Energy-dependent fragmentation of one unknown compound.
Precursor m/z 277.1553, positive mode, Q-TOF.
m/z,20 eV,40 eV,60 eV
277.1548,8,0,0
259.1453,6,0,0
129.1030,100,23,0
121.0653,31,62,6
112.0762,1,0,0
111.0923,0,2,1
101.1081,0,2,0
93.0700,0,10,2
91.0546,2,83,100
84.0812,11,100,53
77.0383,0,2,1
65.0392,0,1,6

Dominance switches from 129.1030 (C6H13N2O+) to 91.0546 (C7H7+) across the collision energy range.
Which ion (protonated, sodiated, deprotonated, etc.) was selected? [M+H]+. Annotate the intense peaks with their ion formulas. 129.1030 C6H13N2O+; 121.0653 C8H9O+; 93.0700 C7H9+; 91.0546 C7H7+; 84.0812 C5H10N+. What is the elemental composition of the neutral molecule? C15H20N2O3. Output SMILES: C1CCCC(NC(=O)Cc2ccccc2OC)C(=O)N1. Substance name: 2-(2-methoxyphenyl)-N-(2-oxoazepan-3-yl)acetamide.
